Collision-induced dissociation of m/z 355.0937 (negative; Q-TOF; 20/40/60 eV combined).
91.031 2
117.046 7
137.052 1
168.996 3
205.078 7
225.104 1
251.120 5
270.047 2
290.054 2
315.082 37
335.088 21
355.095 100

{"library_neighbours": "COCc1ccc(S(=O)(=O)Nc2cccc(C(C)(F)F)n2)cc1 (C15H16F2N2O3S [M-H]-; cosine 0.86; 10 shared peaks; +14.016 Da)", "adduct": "[M-H]-", "formula": "C16H18F2N2O3S", "smiles": "CCOCc1cccc(S(=O)(=O)Nc2cccc(C(C)(F)F)n2)c1"}
